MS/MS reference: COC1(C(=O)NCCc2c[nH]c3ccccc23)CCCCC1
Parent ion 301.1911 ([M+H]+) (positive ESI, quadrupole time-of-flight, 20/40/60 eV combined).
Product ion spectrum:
major (> 30 %)	144.082 [C10H10N+]
moderate (5–30 %)	81.070 [C6H9+]; 109.065 [C7H9O+]; 113.097 [C7H13O+]; 115.055 [C9H7+]; 117.070; 143.074 [C10H9N+]; 187.087 [C11H11N2O+]; 252.139 [C17H18NO+]; 269.165 [C17H21N2O+]
minor (≤ 5 %)	79.055 [C6H7+]; 91.055 [C7H7+]; 117.058 [C8H7N+]; 126.092 [C7H12NO+]; 127.055 [C10H7+]; 161.108 [C10H13N2+]; 224.144
